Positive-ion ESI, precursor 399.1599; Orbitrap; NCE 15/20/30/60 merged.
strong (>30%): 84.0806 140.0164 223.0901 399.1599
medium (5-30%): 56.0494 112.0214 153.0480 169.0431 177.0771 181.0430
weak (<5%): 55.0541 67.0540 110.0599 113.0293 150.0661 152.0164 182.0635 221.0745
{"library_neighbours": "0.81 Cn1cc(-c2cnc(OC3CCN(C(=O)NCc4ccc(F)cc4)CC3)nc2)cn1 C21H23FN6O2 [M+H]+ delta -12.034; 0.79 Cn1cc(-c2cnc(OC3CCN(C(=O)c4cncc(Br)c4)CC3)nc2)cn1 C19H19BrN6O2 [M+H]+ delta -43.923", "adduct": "[M+H]+", "neutral_mass": "398.1525", "candidate_formulas": "C19H22N6O2S (+0.3 ppm), C18H26F4O3S (-3.2 ppm), C21H23ClN4O2 (+4.2 ppm); 67 CHNOPSFCl formulas within 5 ppm", "formula": "C19H22N6O2S", "fragments": "223.0901 C11H15N2OS+; 181.0430 C8H9N2OS+; 177.0771 C8H9N4O+; 169.0431 C7H9N2OS+; 140.0164 C6H6NOS+; 112.0214 C5H6NS+; 84.0806 C5H10N+; 56.0494 C3H6N+", "smiles": "Cc1ncc(CC(=O)N2CCC(Oc3ncc(-c4cnn(C)c4)cn3)CC2)s1"}
